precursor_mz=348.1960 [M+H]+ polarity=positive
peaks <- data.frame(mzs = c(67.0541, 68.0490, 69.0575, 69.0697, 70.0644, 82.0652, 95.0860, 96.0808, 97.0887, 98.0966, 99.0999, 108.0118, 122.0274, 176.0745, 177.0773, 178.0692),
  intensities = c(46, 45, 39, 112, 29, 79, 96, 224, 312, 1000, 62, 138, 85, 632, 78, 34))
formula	C15H29N3O4S
fragments	176.0745 C7H14NO2S+, 122.0274 C3H8NO2S+, 108.0118 C2H6NO2S+, 98.0966 C6H12N+, 97.0887 C6H11N+, 96.0808 C6H10N+, 95.0860 C7H11+, 69.0697 C5H9+
groups	alcohol, sulfonamide, urea, piperidine
smiles	CS(=O)(=O)N1CCC(CNC(=O)NC2CCC(CO)CC2)CC1
instrument	Bruker timsTOF Pro 2
collision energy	60 eV
ccs	185.6
